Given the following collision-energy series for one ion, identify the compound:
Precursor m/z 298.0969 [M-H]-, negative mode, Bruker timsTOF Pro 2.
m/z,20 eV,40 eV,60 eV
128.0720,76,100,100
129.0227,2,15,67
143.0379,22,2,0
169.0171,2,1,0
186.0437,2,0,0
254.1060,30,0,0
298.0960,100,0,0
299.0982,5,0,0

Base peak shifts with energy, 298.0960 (C13H17ClN3O3-) first, then 128.0720 (C6H10NO2-) at the top of the ramp.
Dominant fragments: 254.1060 C12H17ClN3O-; 143.0379 C6H8ClN2-; 129.0227 C5H6ClN2-; 128.0720 C6H10NO2-
Proposed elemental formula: C13H18ClN3O3
Enter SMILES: Cc1nn(CC(=O)NC(C)(C(=O)O)C2CC2)c(C)c1Cl
